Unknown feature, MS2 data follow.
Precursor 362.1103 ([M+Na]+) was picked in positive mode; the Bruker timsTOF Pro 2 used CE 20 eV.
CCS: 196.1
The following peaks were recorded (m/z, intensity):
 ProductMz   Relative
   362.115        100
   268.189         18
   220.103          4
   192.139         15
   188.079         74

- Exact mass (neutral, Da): 339.1219
- Elemental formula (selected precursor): C18H17N3NaO4+
- What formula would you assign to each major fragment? 188.079 C8H11N3NaO+
- Fragment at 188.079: C8H11N3NaO+
- Neutral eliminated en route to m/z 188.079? C10H6O3
- Which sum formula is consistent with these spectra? C18H17N3O4
- Unsaturation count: 12
- Functional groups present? carboxylic acid, amide, benzene ring, furan, pyrazole
- Translate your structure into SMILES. O=C(NCc1c(C(=O)O)oc2ccccc12)c1cnn(C2CCC2)c1
